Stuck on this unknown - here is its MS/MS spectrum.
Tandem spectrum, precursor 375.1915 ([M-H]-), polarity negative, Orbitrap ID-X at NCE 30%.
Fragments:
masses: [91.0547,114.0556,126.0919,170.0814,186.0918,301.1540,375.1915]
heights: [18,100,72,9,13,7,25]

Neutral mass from [M-H]-: 375.1915 + 1.0073 = 376.1988 Da.
Of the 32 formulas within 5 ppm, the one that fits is C20H28N2O5 (-2.8 ppm, RDBE 8).
Annotated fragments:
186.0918 C12H12NO-, loss of C8H15NO4
170.0814 C8H12NO3-, loss of C12H15NO2
126.0919 C7H12NO-, loss of C13H15NO4
114.0556 C5H8NO2-, loss of C15H19NO3
91.0547 C7H7-, loss of C13H20N2O5
Fragments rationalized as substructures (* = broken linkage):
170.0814 *C(C)C(=O)N1CCCC1C(=O)O
126.0919 *C(C)C(=O)N1CCCC1*
114.0556 *N1CCCC1C(=O)O
91.0547 *Cc1ccccc1
We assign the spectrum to enalapril, formula C20H28N2O5, SMILES N1(C(=O)C(C)NC(CCc2ccccc2)C(=O)OCC)CCCC1C(=O)O.
